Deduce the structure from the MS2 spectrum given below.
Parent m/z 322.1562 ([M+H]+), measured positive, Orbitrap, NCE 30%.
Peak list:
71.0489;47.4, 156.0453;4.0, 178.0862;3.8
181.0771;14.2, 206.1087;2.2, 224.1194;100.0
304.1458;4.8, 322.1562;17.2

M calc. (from [M+H]+): 322.1562 - 1.0073 = 321.1489 Da
Formula: C16H20FN3O3, +0.2 ppm, RDBE 8 (one of 19 candidates at 5 ppm).
Consistent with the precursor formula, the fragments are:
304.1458 C16H19FN3O2+, loss of water (H2O)
224.1194 C11H15FN3O+, loss of C5H6O2
181.0771 C9H10FN2O+, loss of C7H11NO2
178.0862 C10H12NO2+, loss of C6H9FN2O
71.0489 C4H7O+, loss of C12H14FN3O2
Bond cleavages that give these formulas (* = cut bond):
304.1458 *CCCC(*)C(=O)N1CCN(C(=O)c2ncc(C)cc2F)CC1
224.1194 *N1CCN(C(=O)c2ncc(C)cc2F)CC1
71.0489 *C1CCCO1
Assigned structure C1CCC(C(=O)N2CCN(C(=O)c3ncc(C)cc3F)CC2)O1; molecular formula C16H20FN3O3.
